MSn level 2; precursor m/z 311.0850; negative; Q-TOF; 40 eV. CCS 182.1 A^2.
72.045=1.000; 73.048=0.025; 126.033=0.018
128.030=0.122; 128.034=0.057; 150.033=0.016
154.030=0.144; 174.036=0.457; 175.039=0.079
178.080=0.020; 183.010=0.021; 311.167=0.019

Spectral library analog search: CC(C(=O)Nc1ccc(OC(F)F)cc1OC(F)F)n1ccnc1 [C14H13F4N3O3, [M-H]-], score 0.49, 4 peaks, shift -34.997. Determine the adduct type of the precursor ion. [M-H]-. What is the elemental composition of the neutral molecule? C14H14F2N2O4. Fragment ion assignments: 174.036 C10H5FNO-, 154.030 C10H4NO-, 72.045 C3H6NO-. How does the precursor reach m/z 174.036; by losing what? C4H8FNO3. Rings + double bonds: 8. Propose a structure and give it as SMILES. c1ccc(F)c(N2CC(NC(=O)C(C)C(=O)O)CC2=O)c1F.
